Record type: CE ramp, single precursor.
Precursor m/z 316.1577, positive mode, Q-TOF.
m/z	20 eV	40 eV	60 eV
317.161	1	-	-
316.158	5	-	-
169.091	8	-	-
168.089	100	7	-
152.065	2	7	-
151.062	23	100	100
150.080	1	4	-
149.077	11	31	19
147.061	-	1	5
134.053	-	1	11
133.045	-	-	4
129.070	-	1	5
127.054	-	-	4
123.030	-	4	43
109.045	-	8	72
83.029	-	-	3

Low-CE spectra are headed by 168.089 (C6H10N5O+); high-CE spectra are headed by 151.062 (C6H7N4O+).
Adduct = [M+H]+
Fragments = 168.089 C6H10N5O+; 151.062 C6H7N4O+; 149.077 C10H10F+; 134.053 C9H7F+; 123.030 C4H3N4O+; 109.045 C7H6F+
Formula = C16H18FN5O
Name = N-[(1R)-7-fluoro-1,2,3,4-tetrahydronaphthalen-1-yl]-4H,5H,6H,7H-[1,2,4]triazolo[1,5-a]pyrimidine-2-carboxamide
Smiles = c1c(F)ccc2c1C(NC(=O)c1nc3n(n1)CCCN3)CCC2
